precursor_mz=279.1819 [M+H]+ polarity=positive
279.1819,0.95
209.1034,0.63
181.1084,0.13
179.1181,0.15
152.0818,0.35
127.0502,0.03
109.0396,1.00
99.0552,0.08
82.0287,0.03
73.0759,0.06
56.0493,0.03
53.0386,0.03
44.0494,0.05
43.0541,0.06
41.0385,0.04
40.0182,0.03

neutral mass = 278.1743
candidate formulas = C14H22N4O2 (+1.2 ppm), C11H23FN4O3 (-2.9 ppm), C9H23ClN8 (+4.3 ppm), C12H27N2O3P (-4.7 ppm); 5 CHNOPSFCl formulas within 5 ppm
formula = C14H22N4O2
smiles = CCC(CC)n1ncc(C(=O)N2CCNC(=O)C2)c1C
instrument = Orbitrap ID-X, MSn scans merged into one pseudo-MS2
collision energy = NCE 15/20/40/60 merged
